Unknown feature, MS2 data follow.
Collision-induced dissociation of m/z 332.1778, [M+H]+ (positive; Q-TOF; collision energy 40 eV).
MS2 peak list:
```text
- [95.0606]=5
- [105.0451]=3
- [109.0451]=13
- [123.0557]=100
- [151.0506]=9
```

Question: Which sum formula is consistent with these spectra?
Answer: C18H22FN3O2
Question: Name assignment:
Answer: N-[1-(4-fluorophenyl)-3-methylbutan-2-yl]-2-(3-methyl-6-oxo-1,6-dihydropyridazin-1-yl)acetamide
Question: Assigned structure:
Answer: Cc1ccc(=O)n(CC(=O)NC(Cc2ccc(F)cc2)C(C)C)n1
